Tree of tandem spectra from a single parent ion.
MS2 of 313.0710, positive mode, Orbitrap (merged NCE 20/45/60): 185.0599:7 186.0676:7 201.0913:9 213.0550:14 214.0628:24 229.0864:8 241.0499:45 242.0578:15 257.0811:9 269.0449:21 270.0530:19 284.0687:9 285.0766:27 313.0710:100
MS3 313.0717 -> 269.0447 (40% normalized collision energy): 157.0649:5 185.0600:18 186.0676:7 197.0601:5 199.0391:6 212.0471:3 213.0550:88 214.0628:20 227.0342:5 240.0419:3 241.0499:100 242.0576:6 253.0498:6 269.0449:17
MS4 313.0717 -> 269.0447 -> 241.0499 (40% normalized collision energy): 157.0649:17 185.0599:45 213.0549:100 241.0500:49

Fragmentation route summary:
C17H13O6+ -(C2H4O)-> C15H9O5+ -(CO)-> C14H9O4+
ADDUCT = [M+H]+
FORMULA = C17H12O6
CLASS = Phenylpropanoids and polyketides > Coumarins and derivatives > Furanocoumarins
SMILES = COc1cc2c(c3oc(=O)c4c(c13)CCC4=O)C1C=COC1O2
NAME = AFLATOXIN B1
REPORTED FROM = Homo sapiens
